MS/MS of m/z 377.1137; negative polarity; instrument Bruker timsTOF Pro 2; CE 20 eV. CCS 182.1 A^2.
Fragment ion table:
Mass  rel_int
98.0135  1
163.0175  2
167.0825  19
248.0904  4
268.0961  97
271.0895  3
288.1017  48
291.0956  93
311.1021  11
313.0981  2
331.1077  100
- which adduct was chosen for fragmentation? [M+HCOO]-
- Deduce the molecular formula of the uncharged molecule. C15H16F4N2O2
- List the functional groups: amide, benzene ring, trifluoromethyl, aryl fluoride
- Common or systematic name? 2-{N-cyclopentyl-1-[4-fluoro-3-(trifluoromethyl)phenyl]formamido}acetamide
- Best-matching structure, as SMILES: NC(=O)CN(C(=O)c1ccc(F)c(C(F)(F)F)c1)C1CCCC1
